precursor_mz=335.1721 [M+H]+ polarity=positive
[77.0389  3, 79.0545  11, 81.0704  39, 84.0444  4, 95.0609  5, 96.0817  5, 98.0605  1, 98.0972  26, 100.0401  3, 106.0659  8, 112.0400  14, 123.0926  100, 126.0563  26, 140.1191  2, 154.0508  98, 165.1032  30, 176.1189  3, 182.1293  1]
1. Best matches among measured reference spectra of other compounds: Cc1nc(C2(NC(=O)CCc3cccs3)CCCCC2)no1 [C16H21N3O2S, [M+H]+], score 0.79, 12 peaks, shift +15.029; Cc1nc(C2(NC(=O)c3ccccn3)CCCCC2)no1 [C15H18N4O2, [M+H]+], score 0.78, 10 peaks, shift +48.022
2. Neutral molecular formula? C16H22N4O4
3. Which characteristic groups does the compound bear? amide; imide
4. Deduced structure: C1CCCCC1(NC(=O)CCN1C(=O)CCC1=O)c1noc(C)n1
5. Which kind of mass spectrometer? Bruker timsTOF Pro 2
6. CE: 40 eV
7. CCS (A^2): 176.1
